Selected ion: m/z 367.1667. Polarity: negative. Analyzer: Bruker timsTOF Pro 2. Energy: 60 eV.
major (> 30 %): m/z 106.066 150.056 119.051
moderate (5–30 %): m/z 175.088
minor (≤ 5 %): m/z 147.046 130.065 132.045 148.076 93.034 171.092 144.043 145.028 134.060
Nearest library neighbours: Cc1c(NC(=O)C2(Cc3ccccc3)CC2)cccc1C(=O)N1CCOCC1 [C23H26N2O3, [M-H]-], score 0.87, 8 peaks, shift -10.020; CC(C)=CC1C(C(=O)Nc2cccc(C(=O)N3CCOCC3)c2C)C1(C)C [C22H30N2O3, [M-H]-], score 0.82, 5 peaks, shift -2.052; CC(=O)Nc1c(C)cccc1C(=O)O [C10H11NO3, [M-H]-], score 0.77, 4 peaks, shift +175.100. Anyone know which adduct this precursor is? [M-H]-. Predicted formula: C21H24N2O4. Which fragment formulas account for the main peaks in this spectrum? 175.088 C10H11N2O-, 147.046 C9H7O2-, 119.051 C8H7O-, 106.066 C7H8N-. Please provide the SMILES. N1(C(=O)c2cccc(NC(=O)CCc3ccccc3O)c2C)CCOCC1.
